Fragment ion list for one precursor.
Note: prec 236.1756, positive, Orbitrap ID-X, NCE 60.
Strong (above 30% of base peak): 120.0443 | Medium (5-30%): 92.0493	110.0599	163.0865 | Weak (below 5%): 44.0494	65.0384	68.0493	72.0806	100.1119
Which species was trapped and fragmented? [M+H]+. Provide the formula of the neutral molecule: C13H21N3O. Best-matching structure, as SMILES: c1cc(N)ccc1C(=O)NCCN(CC)CC. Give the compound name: Procainamide.
